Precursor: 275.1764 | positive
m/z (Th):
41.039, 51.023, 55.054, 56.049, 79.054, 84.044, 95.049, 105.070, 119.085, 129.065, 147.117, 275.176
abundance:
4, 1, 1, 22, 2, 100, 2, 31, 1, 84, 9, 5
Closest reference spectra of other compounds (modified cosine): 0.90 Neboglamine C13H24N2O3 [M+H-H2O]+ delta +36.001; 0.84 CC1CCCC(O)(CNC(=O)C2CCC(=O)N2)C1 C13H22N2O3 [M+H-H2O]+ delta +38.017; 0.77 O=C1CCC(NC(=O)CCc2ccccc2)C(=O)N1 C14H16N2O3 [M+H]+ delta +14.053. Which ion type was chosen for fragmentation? [M+H]+. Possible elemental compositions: C13H23FN2O3 (-0.5 ppm), C9H22N8S (+1.1 ppm), C16H22N2O2 (+3.6 ppm); 5 CHNOPSFCl formulas within 5 ppm. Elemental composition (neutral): C16H22N2O2. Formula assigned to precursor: C16H23N2O2+. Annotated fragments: 147.117 C11H15+, 129.065 C5H9N2O2+, 105.070 C8H9+, 84.044 C4H6NO+, 56.049 C3H6N+, 41.039 C3H5+. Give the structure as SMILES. c1cccc(C)c1CC(C)(C)NC(=O)C1CCC(=O)N1. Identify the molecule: N-[2-methyl-1-(2-methylphenyl)propan-2-yl]-5-oxopyrrolidine-2-carboxamide. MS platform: Orbitrap ID-X, MSn scans merged into one pseudo-MS2. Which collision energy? merged NCE 15/20/40/60.
